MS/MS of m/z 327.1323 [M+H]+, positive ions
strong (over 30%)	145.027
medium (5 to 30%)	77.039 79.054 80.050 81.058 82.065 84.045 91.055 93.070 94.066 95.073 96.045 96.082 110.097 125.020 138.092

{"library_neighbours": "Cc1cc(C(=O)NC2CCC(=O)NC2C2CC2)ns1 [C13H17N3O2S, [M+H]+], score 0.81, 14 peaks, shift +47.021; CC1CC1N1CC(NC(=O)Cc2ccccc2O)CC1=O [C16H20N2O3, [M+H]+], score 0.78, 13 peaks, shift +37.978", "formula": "C16H17F3N2O2", "smiles": "O=C(Cc1cc(F)c(F)cc1F)NC1CCC(=O)NC1C1CC1", "instrument": "Bruker timsTOF Pro 2", "collision_energy": "60 eV", "ccs": "176.0"}
